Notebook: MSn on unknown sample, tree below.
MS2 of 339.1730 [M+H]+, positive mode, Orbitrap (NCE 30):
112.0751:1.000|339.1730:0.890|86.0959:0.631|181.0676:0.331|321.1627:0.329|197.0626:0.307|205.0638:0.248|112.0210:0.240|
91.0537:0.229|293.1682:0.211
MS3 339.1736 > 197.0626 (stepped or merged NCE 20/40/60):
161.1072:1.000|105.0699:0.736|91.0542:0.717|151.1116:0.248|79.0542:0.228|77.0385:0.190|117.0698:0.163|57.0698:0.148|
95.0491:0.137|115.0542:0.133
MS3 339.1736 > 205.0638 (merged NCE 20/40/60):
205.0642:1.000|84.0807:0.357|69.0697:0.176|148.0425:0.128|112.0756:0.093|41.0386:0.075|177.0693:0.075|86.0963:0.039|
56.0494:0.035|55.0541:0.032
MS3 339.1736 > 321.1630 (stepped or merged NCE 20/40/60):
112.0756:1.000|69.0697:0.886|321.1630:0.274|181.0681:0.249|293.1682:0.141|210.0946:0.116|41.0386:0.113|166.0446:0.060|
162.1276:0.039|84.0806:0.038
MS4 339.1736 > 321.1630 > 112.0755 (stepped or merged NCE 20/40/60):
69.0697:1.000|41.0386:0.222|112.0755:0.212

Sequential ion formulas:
C17H27N2O3S+ -(C7H14N2O)-> C10H13O2S+
C17H27N2O3S+ -(C10H14)-> C7H13N2O3S+
C17H27N2O3S+ -(H2O)-> C17H25N2O2S+ -(C11H15NOS)-> C6H10NO+
formula: C17H26N2O3S
smiles: CC(C)(C)c1ccc(S(=O)(=O)NCC(=O)N2CCCCC2)cc1
